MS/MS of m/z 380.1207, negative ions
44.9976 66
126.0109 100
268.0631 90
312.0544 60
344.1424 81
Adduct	[M+Cl]-
Neutral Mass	345.1511
Candidate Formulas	C18H23N3O2S (+0.6 ppm), C26H19N (-1.3 ppm), C16H25FNO4P (+2.2 ppm); 29 CHNOPSFCl formulas within 5 ppm
Formula	C18H23N3O2S
Instrument	Orbitrap ID-X
Collision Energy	NCE 30%
